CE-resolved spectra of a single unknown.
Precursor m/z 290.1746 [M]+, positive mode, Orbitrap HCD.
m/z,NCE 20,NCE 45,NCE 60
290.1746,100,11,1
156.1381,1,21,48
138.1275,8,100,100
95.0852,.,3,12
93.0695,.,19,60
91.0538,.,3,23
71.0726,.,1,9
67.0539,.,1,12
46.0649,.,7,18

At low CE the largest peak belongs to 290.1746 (C17H24NO3+); by high CE, 138.1275 (C9H16N+) is largest.
Formula	C17H24NO3+
Class	Alkaloids and derivatives / Tropane alkaloids
Smiles	C[N+]1(C)C2CCC1CC(OC(=O)C(O)c1ccccc1)C2
Name	Methylhomatropine
